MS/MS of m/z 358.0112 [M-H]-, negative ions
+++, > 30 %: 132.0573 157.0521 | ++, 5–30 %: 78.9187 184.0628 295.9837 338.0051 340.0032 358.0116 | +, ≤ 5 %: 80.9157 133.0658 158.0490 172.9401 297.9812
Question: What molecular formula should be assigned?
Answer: C15H11BrFN5
Question: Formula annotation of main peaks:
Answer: 338.0051 C15H9BrN5-; 295.9837 C14H7BrN3-; 184.0628 C9H6N5-; 157.0521 C8H5N4-; 78.9187 Br-
Question: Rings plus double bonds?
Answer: 12
Question: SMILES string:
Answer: NC1=Nc2nc3ccccc3n2C(c2ccc(Br)cc2F)N1
Question: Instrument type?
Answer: Bruker timsTOF Pro 2
Question: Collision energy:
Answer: stepped 20/40/60 eV
Question: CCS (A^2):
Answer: 171.4
